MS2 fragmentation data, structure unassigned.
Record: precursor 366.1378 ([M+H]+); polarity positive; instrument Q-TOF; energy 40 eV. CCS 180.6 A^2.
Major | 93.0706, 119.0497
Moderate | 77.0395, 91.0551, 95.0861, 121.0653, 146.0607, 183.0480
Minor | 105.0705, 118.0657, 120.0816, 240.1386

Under [M+H]+, neutral M equals 366.1378 - 1.0073 = 365.1305 Da.
Mass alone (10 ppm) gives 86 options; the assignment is C18H23NO5S, error +2.3 ppm, RDBE 8.
Can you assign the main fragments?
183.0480 C9H11O2S+, loss of C9H13NO3
119.0497 C8H7O+, loss of C10H17NO4S
93.0706 C7H9+, loss of C11H15NO5S
91.0551 C7H7+, loss of C11H17NO5S; benzyl/tropylium
77.0395 C6H5+, loss of C12H19NO5S; phenyl
Fragment-to-structure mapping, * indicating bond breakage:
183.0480 *Cc1ccccc1CS(C)(=O)=O
93.0706 *C1(*)CC2(CCC2)C1
77.0395 *c1ccccc1*
Pretty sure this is 2-({[2-(methanesulfonylmethyl)phenyl]methyl}carbamoyl)spiro[3.3]heptane-2-carboxylic acid, C18H23NO5S, SMILES CS(=O)(=O)Cc1ccccc1CNC(=O)C1(C(=O)O)CC2(CCC2)C1.
